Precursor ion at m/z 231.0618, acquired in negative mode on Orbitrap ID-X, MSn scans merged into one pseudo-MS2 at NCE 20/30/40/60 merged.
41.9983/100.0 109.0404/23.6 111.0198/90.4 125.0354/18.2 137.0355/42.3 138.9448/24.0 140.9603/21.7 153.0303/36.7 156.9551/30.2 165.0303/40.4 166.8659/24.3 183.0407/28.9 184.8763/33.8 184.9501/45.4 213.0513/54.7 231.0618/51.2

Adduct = [M-H]-
Candidate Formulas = C11H17ClOS (+0.9 ppm), C17H9F (+1.1 ppm), C8H12N2O6 (-2.0 ppm); 9 CHNOPSFCl formulas within 5 ppm
Formula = C8H12N2O6
Fragments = 213.0513 C8H9N2O5-, 183.0407 C7H7N2O4-, 165.0303 C7H5N2O3-, 153.0303 C6H5N2O3-, 137.0355 C6H5N2O2-, 111.0198 C4H3N2O2-, 109.0404 C5H5N2O-, 41.9983 CNO-
Rdbe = 4
Class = Amino acids, peptides, and analogues
Name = kifunensine
Smiles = O=C1NC2C(O)C(O)C(O)C(CO)N2C1=O
